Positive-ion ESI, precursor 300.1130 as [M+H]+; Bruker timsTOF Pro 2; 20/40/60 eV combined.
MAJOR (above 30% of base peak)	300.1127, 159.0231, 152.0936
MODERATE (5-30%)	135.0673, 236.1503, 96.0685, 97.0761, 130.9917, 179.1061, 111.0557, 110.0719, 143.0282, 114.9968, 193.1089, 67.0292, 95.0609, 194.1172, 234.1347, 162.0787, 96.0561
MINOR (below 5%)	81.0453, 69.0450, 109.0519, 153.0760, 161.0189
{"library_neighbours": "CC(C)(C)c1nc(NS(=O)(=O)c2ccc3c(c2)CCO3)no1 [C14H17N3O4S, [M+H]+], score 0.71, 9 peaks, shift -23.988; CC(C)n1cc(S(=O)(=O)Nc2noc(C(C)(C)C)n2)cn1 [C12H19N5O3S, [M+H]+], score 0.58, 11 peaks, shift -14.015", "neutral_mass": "299.1052", "formula": "C11H17N5O3S", "fragments": "159.0231 C5H7N2O2S+, 97.0761 C5H9N2+, 96.0685 C5H8N2+", "groups": "sulfonamide; pyrazole", "smiles": "CCn1cc(S(=O)(=O)Nc2noc(C(C)(C)C)n2)cn1"}
